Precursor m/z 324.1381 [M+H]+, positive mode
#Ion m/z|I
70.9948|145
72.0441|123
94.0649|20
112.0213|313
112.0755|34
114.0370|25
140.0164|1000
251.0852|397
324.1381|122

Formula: C15H21N3O3S
Q: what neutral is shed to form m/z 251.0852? C3H7NO
Output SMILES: Cc1nc(C)c(C(=O)N2C(C(=O)N(C)C)CC3OCCC32)s1
Which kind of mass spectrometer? Orbitrap ID-X
Which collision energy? stepped or merged NCE 20/30/60
